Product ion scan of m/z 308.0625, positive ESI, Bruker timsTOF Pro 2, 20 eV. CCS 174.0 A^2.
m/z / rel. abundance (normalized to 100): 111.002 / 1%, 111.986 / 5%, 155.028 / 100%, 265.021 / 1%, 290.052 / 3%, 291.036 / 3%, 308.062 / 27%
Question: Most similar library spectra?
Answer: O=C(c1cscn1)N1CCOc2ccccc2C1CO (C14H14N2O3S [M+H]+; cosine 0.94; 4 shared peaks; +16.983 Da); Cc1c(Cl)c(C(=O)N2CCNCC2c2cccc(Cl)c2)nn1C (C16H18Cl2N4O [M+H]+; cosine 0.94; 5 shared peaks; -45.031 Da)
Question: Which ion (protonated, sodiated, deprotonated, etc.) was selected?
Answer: [M+H]+
Question: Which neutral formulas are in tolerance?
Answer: C8H13ClF3N3O4 (+1.8 ppm), C14H14ClN3OS (+2.0 ppm), C11H12ClF6N (-3.3 ppm), C14H8F3N3O2 (-5.3 ppm); 67 CHNOPSFCl formulas within 10 ppm
Question: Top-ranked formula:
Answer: C14H14ClN3OS
Question: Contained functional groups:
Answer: amide; secondary amine; benzene ring; piperazine; thiazole; aryl chloride
Question: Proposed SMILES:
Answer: Clc1cccc(C2CNCCN2C(=O)c2cscn2)c1
